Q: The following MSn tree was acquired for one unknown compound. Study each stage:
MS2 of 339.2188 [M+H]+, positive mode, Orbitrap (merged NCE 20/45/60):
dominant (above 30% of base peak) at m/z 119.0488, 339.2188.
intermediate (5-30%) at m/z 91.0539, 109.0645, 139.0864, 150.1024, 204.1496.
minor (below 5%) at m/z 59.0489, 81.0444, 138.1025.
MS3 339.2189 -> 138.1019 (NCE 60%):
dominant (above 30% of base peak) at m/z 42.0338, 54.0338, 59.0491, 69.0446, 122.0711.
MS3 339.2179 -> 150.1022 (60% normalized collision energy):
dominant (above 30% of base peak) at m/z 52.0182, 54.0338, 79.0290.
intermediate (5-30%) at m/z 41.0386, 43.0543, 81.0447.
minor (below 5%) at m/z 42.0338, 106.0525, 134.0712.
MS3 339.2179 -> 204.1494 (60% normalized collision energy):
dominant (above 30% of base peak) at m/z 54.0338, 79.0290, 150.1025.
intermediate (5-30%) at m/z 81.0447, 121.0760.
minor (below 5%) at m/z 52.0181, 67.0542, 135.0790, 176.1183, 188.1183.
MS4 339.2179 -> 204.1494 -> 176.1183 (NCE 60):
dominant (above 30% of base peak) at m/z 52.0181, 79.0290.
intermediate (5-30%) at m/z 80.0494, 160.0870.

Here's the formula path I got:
C20H27N4O+ -(C13H15NO)-> C7H12N3+
C20H27N4O+ -(C12H15NO)-> C8H12N3+
C20H27N4O+ -(C8H9NO)-> C12H18N3+ -(C2H4)-> C10H14N3+
Q: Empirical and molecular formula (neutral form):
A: C20H26N4O
Q: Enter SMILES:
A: Cc1ccccc1C(=O)NC1CCN(c2ccnc(C(C)C)n2)CC1
Q: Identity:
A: 2-methyl-N-{1-[2-(propan-2-yl)pyrimidin-4-yl]piperidin-4-yl}benzamide
